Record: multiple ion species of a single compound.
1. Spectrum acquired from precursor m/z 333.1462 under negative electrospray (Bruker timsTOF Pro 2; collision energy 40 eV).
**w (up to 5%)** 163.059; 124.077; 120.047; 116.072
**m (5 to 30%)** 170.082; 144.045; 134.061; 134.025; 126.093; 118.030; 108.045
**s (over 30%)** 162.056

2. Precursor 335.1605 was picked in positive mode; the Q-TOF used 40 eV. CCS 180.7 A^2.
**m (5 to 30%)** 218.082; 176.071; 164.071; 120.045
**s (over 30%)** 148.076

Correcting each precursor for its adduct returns 334.1535 from 333.1462 as [M-H]-; 334.1532 from 335.1605 as [M+H]+.
- Which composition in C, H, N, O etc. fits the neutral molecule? C17H22N2O5
- Fragmentation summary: from the [M+H]+ precursor, 218.082 C12H12NO3+, 176.071 C10H10NO2+, 164.071 C9H10NO2+, 148.076 C9H10NO+, 120.045 C7H6NO+
- Candidate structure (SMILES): CC1Oc2ccccc2N(CCC(=O)NC(C(=O)O)C(C)C)C1=O
